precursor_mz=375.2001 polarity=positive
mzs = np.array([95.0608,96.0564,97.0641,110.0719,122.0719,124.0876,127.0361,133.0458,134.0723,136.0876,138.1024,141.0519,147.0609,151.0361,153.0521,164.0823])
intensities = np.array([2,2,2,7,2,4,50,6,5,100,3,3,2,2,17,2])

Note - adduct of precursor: [M+H]+. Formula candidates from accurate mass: C11H27FN6O7 (+0.8 ppm), C20H24F2N4O (+2.7 ppm), C17H31ClN4OS (+5.6 ppm), C17H28F2N4OS (-6.3 ppm), C17H34ClF2O2P (-6.6 ppm); 65 CHNOPSFCl formulas within 10 ppm. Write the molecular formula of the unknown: C20H24F2N4O. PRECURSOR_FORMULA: C20H25F2N4O+. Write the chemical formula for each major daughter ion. 153.0521 C9H7F2+; 141.0519 C8H7F2+; 127.0361 C7H5F2+. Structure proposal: Cc1nnc2n1CC(C(=O)NCC1(c3cccc(F)c3F)CCCC1)CC2. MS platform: Bruker timsTOF Pro 2. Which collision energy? 60 eV. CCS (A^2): 185.0.
